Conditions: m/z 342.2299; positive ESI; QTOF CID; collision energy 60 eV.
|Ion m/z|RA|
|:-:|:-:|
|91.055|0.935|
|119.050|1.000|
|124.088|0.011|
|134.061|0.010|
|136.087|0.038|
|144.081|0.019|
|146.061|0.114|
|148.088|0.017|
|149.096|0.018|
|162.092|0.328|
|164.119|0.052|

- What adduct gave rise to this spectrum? [M+H]+
- Neutral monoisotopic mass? 341.2216
- Based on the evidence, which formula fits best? C19H27N5O
- Number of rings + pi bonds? 9
- SMILES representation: CCc1nc(C2CCN(C(=O)c3ccccc3CN(C)C)CC2)n[nH]1
- Name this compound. ({2-[4-(5-ethyl-1H-1,2,4-triazol-3-yl)piperidine-1-carbonyl]phenyl}methyl)dimethylamine
